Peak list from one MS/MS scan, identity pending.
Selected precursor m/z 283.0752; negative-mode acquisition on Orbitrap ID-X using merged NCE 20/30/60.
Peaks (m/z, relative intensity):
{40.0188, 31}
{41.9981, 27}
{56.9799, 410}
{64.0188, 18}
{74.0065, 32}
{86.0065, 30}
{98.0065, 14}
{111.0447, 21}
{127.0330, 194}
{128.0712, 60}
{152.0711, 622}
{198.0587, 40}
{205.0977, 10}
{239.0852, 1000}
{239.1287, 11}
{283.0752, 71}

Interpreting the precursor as [M-H]- gives M = 283.0752 + 1.0073, i.e. 284.0825 Da.
Even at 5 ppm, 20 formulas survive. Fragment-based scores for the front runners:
C12H16N2O4S -2.1 ppm, 100%
C10H10F2N6O2 -3.0 ppm, 70%
C11H14FN4O2P -4.8 ppm, 71%
Since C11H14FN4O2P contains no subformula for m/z 86.0065, and C12H16N2O4S yields C3H4NS-, the latter is preferred.
Best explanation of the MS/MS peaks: C12H16N2O4S (-2.1 ppm, RDBE 6).
The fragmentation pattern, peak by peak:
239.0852 C11H15N2O2S-, loss of carbon dioxide (CO2)
128.0712 C6H10NO2-, loss of C6H5NO2S
127.0330 C5H7N2S-, loss of C7H8O4
40.0188 C2H2N-, loss of C10H13NO4S
Pieces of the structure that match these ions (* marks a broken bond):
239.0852 *c1csc(CCNC(=O)C2CCCCO2)n1
128.0712 *NC(=O)C1CCCCO1
127.0330 *NCCc1nc(*)cs1
It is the C12H16N2O4S compound drawn as C1CCCC(C(=O)NCCc2nc(C(=O)O)cs2)O1.
